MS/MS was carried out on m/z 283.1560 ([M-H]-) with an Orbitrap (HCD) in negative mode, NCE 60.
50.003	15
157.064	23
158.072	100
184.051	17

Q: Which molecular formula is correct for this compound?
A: C16H20N4O
Q: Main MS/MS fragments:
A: 184.051 C10H6N3O-, 158.072 C9H8N3-, 157.064 C9H7N3-
Q: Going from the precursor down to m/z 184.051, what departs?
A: C6H13N
Q: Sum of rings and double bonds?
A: 9
Q: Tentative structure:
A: O=C(CCC1CCNC1)Nc1ccc(-n2cccn2)cc1
